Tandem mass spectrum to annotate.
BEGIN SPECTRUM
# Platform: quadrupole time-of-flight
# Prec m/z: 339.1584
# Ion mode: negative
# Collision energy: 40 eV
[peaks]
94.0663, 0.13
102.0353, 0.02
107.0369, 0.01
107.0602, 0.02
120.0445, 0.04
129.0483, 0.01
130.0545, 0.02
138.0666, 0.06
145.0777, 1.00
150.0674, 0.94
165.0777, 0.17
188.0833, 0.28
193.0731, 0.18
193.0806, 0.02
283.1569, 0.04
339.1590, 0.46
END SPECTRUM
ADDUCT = [M-H]-
FORMULA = C17H20N6O2
SMILES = CN(C)c1cc(C#N)cc(C(=O)N2CCCCC2c2nc(=O)[nH][nH]2)c1
